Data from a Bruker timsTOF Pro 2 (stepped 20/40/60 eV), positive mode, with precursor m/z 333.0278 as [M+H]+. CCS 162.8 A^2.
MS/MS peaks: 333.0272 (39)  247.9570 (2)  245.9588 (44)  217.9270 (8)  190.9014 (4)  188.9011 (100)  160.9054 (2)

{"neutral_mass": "332.0194", "neutral_losses": "C4H9NO (morpholine) to 245.9588", "formula": "C12H17BrN2O2S", "smiles": "O=C(NCCCN1CCOCC1)c1sccc1Br"}
